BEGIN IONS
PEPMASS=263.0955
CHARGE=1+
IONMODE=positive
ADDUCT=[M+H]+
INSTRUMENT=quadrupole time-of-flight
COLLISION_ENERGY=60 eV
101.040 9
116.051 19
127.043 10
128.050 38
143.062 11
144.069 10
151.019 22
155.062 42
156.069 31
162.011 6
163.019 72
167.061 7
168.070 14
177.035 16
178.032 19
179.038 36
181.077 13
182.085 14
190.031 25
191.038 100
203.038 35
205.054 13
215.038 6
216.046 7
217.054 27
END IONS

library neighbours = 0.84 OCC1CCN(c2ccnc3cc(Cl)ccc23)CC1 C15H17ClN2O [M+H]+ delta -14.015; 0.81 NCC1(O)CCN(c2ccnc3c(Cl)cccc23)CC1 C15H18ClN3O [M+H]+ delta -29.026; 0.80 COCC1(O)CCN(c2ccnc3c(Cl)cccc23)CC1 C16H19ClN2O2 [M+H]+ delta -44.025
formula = C14H15ClN2O
smiles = OC1CCCN(c2ccnc3c(Cl)cccc23)C1
name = (3R)-1-(8-chloroquinolin-4-yl)piperidin-3-ol
